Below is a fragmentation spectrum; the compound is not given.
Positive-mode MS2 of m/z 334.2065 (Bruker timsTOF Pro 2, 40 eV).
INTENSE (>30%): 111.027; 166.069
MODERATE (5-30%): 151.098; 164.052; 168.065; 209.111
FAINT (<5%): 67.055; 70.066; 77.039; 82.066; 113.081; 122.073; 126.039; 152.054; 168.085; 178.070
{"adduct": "[M+H]+", "formula": "C17H27N5S", "smiles": "CCc1nc2c(s1)C(N(C)Cc1ncnn1C(C)(C)C)CCC2"}
